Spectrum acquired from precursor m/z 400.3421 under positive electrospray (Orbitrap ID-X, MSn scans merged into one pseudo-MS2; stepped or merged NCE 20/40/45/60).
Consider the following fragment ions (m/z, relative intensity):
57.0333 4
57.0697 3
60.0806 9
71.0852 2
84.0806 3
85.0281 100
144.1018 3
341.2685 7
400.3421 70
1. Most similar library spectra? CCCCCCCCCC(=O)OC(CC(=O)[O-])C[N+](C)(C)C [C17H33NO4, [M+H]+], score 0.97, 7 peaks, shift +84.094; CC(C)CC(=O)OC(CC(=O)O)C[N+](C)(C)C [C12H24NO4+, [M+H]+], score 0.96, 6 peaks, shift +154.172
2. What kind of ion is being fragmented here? [M]+
3. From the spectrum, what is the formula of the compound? C23H46NO4+
4. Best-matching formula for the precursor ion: C23H46NO4+
5. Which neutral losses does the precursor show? C3H9N (trimethylamine) to 341.2685
6. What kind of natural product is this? Fatty acids / Fatty esters / Fatty acyl carnitines
7. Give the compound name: Palmitoylcarnitine
8. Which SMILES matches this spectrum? CCCCCCCCCCCCCCCC(=O)OC(CC(=O)O)C[N+](C)(C)C
